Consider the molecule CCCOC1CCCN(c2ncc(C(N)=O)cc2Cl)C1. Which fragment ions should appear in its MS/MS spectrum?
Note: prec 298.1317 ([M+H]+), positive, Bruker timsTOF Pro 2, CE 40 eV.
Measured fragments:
**tall (30-100%)** 184.028, 210.044, 238.075
**medium (5-30%)** 155.002, 165.023, 174.067, 182.012, 193.054, 196.028
**short (0-5%)** 172.028
